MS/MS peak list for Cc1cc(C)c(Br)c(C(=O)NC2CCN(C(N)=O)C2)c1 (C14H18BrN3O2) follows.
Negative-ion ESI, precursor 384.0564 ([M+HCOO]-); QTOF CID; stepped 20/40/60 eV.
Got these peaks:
Peak m/z, rel. int., ion
78.919, 33, Br-
136.948, 2, 
295.046, 100, C13H16BrN2O-
338.051, 83, C14H17BrN3O2-
340.057, 2, 
Collision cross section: 181.1
